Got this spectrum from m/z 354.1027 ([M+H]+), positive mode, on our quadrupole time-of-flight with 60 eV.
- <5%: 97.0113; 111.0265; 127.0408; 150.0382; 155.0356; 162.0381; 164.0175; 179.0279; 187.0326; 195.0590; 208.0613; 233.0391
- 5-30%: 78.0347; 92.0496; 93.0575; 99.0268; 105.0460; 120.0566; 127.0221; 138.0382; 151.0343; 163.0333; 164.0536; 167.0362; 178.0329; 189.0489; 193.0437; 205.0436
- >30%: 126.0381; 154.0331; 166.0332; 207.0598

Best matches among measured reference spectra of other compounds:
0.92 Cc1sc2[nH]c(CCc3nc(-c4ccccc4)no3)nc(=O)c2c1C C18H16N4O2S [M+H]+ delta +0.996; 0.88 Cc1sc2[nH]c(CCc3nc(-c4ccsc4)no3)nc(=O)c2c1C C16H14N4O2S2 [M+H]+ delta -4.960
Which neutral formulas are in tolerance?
C17H15N5O2S (+2.2 ppm), C10H19ClF3N3O5 (-3.1 ppm), C14H16F5N3S (-8.7 ppm); 101 CHNOPSFCl formulas within 10 ppm
Formula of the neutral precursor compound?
C17H15N5O2S
The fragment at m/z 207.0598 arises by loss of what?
C7H5N3O
Assigned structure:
Cc1sc2[nH]c(CCc3nc(-c4ccccn4)no3)nc(=O)c2c1C
What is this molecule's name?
5,6-dimethyl-2-{2-[3-(pyridin-2-yl)-1,2,4-oxadiazol-5-yl]ethyl}-1H,4H-thieno[2,3-d]pyrimidin-4-one
